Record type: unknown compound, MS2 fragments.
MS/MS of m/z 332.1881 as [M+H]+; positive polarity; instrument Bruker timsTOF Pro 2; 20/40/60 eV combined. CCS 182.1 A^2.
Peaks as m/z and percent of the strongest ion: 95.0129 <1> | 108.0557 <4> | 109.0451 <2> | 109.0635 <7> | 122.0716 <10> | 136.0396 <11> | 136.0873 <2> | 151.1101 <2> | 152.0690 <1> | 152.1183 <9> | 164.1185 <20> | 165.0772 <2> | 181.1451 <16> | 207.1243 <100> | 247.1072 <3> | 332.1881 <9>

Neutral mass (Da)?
331.1808
What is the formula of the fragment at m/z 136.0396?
C5H4N4O+
What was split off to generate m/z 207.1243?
C7H8FN
Neutral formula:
C17H22FN5O
double_bond_equivalents:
9
Elucidated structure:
O=C(NCCc1nnc2n1CCCCC2)NCc1ccc(F)cc1
